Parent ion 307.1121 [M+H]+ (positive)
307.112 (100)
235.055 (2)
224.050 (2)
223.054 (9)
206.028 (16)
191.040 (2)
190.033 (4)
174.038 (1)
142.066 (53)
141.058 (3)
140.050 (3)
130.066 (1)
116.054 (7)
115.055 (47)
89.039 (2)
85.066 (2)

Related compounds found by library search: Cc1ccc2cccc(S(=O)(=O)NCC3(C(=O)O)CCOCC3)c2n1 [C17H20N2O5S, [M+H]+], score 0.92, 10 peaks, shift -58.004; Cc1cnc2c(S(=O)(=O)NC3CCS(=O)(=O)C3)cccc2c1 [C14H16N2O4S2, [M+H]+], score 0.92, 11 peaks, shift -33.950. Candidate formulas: C8H18N8OS2 (+1.1 ppm), C13H23O4PS (-2.1 ppm), C15H18N2O3S (+3.3 ppm), C13H20F2N2S2 (+4.0 ppm), C8H15FN8O2S (+8.3 ppm); 54 CHNOPSFCl formulas within 10 ppm. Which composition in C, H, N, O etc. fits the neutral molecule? C15H18N2O3S. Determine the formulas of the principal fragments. 223.054 C10H11N2O2S+, 206.028 C10H8NO2S+, 142.066 C10H8N+. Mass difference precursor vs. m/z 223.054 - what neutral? C5H8O. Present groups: sulfonamide, benzene ring, pyridine. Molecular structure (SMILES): Cc1cnc2c(S(=O)(=O)NCC3CCCO3)cccc2c1. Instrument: Bruker timsTOF Pro 2. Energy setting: stepped 20/40/60 eV. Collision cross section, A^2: 165.0.
